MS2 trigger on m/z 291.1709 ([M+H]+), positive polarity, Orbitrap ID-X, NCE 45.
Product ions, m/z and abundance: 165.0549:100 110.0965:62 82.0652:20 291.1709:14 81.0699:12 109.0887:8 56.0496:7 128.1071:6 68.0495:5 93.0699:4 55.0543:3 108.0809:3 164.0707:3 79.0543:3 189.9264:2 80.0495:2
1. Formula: C16H22N2O3
2. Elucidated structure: COc1ccc(OC)c(C(=O)NC2CN3CCC2CC3)c1
